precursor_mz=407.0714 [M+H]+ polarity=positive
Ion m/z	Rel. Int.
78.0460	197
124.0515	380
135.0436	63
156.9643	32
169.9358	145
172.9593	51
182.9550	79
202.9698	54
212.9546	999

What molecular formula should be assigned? C17H19BrN4O3. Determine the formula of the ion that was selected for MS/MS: C17H20BrN4O3+. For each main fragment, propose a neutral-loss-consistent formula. 212.9546 C8H6BrO2+, 172.9593 C6H6BrO+, 156.9643 C6H6Br+, 135.0436 C8H7O2+, 78.0460 C6H6+. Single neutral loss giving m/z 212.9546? C9H14N4O. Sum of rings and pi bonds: 10. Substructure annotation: amide, methoxy, benzene ring, pyrrolidine, pyrazole, aryl bromide. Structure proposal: COc1ccc(Br)c(C(=O)N2CCC(n3cc(NC(C)=O)cn3)C2)c1. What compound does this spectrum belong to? N-{1-[1-(2-bromo-5-methoxybenzoyl)pyrrolidin-3-yl]-1H-pyrazol-4-yl}acetamide. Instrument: Orbitrap ID-X. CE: NCE 60.
